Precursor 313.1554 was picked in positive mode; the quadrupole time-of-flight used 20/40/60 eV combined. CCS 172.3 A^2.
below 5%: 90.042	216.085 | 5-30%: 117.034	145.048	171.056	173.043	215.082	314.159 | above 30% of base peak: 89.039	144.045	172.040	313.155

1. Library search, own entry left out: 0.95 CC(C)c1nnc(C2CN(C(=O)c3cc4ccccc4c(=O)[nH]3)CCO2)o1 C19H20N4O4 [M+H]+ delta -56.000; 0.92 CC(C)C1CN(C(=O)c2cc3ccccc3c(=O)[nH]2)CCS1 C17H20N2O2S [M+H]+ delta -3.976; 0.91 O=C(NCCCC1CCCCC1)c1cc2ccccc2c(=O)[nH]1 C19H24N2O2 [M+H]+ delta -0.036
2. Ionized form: [M+H]+
3. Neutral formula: C18H20N2O3
4. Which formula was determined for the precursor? C18H21N2O3+
5. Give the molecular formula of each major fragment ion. 215.082 C12H11N2O2+, 172.040 C10H6NO2+, 171.056 C10H7N2O+, 144.045 C9H6NO+
6. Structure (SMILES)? c1cccc2cc(C(=O)N3CCOC4CCCCC43)[nH]c(=O)c12
